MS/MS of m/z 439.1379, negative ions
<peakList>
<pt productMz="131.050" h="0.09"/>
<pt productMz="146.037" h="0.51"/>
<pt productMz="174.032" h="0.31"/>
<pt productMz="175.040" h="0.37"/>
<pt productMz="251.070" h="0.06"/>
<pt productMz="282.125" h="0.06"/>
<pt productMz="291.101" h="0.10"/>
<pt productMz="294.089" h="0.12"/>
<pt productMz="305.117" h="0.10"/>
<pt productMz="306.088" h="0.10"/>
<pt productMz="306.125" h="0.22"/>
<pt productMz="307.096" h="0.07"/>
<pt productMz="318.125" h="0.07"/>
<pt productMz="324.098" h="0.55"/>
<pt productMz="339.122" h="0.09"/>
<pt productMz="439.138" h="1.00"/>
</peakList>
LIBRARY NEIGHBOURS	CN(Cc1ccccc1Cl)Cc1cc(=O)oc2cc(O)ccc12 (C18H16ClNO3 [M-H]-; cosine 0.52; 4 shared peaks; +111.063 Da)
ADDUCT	[M-H]-
FORMULA	C24H24O8
PRECURSOR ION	C24H23O8-
CLASS	Depsides and depsidones
NP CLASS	Polyketides; Aromatic polyketides; Depsidones
SMILES	c1c(OC)c(C)c2c(c1C(C)=CC)Oc1c(CO)c(O)cc(C(C)=CC(=O)O)c1C(=O)O2
NAME	Auranticin A
REPORTED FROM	Pycnidiophora aurantiaca
INSTRUMENT	Orbitrap ID-X, MSn scans merged into one pseudo-MS2
COLLISION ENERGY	NCE 20/40/45/60 merged
